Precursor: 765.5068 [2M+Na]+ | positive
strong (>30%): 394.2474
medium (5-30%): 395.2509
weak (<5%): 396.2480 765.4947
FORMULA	C22H33N3O2
PRECURSOR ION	C44H66N6NaO4+
INSTRUMENT	Bruker timsTOF Pro 2
COLLISION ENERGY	20 eV
CCS	275.5
